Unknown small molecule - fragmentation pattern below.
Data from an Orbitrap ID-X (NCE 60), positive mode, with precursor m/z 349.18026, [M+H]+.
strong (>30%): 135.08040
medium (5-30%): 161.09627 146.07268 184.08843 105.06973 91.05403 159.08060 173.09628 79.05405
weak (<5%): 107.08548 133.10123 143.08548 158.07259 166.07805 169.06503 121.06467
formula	C23H24O3
groups	ketone, phenol, benzene ring
name	Pentagamavunon-1
smiles	Cc1cc(C=C2CCC(=Cc3cc(C)c(O)c(C)c3)C2=O)cc(C)c1O
